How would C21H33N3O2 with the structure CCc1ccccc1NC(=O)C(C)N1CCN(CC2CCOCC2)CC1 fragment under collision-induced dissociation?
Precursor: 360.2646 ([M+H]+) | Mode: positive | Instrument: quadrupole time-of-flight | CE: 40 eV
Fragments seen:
84.082 (8, C5H10N+), 97.065 (11, C6H9O+), 97.077 (5, C5H9N2+), 99.081 (5, C6H11O+), 112.100 (34, C6H12N2+), 154.124 (5, C9H16NO+), 182.142 (37, C10H18N2O+), 211.182 (100, C12H23N2O+)
